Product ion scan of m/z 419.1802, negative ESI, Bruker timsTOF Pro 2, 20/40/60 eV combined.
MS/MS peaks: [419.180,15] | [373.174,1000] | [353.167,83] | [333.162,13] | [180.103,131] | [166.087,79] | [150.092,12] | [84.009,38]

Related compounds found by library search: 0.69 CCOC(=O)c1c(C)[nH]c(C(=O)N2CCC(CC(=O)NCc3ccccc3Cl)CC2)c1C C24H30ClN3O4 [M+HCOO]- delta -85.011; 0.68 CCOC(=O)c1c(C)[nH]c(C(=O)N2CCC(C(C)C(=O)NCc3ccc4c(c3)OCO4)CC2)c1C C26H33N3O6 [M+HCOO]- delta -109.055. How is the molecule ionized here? [M+HCOO]-. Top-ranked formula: C18H25F3N2O3. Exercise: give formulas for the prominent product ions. 373.174 C18H24F3N2O3-; 353.167 C18H23F2N2O3-; 180.103 C10H14NO2-; 166.087 C9H12NO2-; 84.009 C3H2NO2-. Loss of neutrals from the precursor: CH2O2 (formic acid from the adduct) to 373.174. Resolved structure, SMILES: O=C(CN1C(=O)CC2(CCCCC2)C1=O)NC1CCCC(C(F)(F)F)C1.
